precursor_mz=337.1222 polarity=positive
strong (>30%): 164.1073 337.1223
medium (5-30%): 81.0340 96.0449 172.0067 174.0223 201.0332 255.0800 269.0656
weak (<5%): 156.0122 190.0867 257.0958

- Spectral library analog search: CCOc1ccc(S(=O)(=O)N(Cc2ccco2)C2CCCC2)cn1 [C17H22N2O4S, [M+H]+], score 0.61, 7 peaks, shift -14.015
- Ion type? [M+H]+
- Monoisotopic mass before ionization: 336.1144
- Which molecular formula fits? C16H20N2O4S
- Interpreted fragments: 255.0800 C11H15N2O3S+; 201.0332 C7H9N2O3S+; 174.0223 C6H8NO3S+; 172.0067 C6H6NO3S+; 164.1073 C10H14NO+; 96.0449 C5H6NO+; 81.0340 C5H5O+
- Elucidated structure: COc1ccc(S(=O)(=O)N(Cc2ccco2)C2CCCC2)cn1
- MS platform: Bruker timsTOF Pro 2
- Which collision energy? 20 eV
- CCS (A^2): 174.6
